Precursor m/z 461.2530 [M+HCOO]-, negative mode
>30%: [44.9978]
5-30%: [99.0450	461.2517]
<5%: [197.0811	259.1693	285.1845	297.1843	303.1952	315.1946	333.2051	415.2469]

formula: C25H36O5
neutral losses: CH2O2 (formic acid from the adduct) to 415.2469
class: Diterpenoids
name: vibsanin B
smiles: CC(C)=CCCC1(C)C=CC(OC(=O)C=C(C)C)C(C)(O)C=CC(=O)C(CO)=CC1
instrument: Orbitrap ID-X, MSn scans merged into one pseudo-MS2
collision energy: merged NCE 15/20/40/60
